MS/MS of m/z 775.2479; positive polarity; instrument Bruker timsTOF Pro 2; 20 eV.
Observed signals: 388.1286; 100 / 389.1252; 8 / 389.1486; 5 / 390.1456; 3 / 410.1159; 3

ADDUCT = [2M+H]+
FORMULA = C22H17N3O4
